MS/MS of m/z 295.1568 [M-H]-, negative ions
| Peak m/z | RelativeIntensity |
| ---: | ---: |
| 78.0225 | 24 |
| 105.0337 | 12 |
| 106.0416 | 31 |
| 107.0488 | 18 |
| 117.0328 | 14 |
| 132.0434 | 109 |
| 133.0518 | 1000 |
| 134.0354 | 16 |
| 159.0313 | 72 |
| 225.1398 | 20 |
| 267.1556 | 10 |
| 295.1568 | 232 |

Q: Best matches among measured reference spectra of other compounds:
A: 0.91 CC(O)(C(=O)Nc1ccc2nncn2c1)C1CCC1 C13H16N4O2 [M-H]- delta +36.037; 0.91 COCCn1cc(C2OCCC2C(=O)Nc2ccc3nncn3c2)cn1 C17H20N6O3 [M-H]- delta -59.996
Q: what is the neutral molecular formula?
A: C17H20N4O
Q: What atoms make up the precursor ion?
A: C17H19N4O-
Q: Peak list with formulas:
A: 159.0313 C7H3N4O-; 133.0518 C6H5N4-
Q: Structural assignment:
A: O=C(Nc1ccc2nncn2c1)C1C2CC3CC(C2)CC1C3
Q: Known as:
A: N-{[1,2,4]triazolo[4,3-a]pyridin-6-yl}adamantane-2-carboxamide
Q: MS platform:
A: Bruker timsTOF Pro 2
Q: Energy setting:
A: 60 eV
Q: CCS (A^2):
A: 176.0
